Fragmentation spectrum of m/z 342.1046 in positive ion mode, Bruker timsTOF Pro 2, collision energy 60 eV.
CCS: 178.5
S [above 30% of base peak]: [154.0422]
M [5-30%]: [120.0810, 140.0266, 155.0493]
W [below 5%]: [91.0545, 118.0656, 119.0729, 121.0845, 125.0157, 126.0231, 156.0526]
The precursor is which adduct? [M+H]+
Empirical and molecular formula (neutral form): C15H20ClN3O2S
Report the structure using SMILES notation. Cc1ccc(N(C)S(=O)(=O)c2cn(CC(C)C)cn2)cc1Cl
